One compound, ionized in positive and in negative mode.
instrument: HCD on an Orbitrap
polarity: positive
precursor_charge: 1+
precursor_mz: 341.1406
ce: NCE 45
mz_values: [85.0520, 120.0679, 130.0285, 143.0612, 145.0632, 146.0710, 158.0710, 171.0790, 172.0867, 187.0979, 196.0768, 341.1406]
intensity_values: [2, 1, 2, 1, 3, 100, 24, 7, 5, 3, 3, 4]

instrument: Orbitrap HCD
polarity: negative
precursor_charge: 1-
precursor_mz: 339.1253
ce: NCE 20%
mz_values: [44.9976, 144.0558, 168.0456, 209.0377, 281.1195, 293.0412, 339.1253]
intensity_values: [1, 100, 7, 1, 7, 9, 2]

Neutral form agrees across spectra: 340.1333 from 341.1406 as [M+H]+; 340.1326 from 339.1253 as [M-H]-.
Formula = C18H17FN4O2
Smiles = O=C(COc1ccc(F)cc1)NCCn1cc(-c2ccncc2)cn1
